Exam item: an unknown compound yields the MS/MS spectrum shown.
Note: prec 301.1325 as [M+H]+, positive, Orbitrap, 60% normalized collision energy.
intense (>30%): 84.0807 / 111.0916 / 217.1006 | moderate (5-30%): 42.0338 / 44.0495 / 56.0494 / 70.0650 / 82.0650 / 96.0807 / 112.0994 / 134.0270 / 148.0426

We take [M+H]+, so the intact neutral weighs 301.1325 - 1.0073 = 300.1252 Da.
A 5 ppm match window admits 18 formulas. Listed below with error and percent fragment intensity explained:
C12H20N4O3S -1.3 ppm, 100%
C13H13FN8 +1.7 ppm, 100%
C10H14F2N8O -2.1 ppm, 100%
C12H17F5N2O -2.9 ppm, 94%
C20H16N2O -3.5 ppm, 94%
Fragment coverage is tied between C12H20N4O3S and C13H13FN8; the assignment is C12H20N4O3S (-1.3 ppm, RDBE 5).
Fragment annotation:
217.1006 C9H17N2O2S+, loss of C3H4N2O
111.0916 C6H11N2+, loss of C6H10N2O3S
84.0807 C5H10N+, loss of C7H11N3O3S; tetrahydropyridinium (piperidine type)
70.0650 C4H8N+, loss of C8H13N3O3S
44.0495 C2H6N+, loss of C10H15N3O3S
Pieces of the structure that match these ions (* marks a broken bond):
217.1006 *CN1CCCC(NS(=O)(=O)C2CC2)C1
111.0916 *CN1CCCC(N*)C1
84.0807 *C1CCCN(*)C1
Pretty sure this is Cc1nnc(CN2CCCC(NS(=O)(=O)C3CC3)C2)o1 - formula checks out as C12H20N4O3S.
